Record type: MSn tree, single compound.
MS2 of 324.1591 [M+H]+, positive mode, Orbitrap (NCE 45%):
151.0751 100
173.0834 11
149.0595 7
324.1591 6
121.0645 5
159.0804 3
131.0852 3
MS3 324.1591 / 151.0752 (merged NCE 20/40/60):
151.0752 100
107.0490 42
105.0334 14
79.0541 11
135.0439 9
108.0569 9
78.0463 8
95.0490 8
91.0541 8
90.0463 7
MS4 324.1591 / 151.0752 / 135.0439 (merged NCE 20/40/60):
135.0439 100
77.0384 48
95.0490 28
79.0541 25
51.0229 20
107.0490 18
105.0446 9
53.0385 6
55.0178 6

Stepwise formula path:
C20H22NO3+, minus C11H11NO gives C9H11O2+, minus CH4 gives C8H7O2+
{"formula": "C20H21NO3", "smiles": "COc1ccc(CCc2cc(=O)c3ccccc3n2C)cc1OC"}
